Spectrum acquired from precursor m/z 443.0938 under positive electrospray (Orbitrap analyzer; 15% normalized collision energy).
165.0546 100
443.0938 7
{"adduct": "[M+H]+", "formula": "C21H19ClN4O3S", "precursor_ion": "C21H20ClN4O3S+", "fragments": "165.0546 C9H9O3+", "smiles": "COc1cccc(C(=O)N(CCn2cccn2)c2nc3c(Cl)cccc3s2)c1OC"}
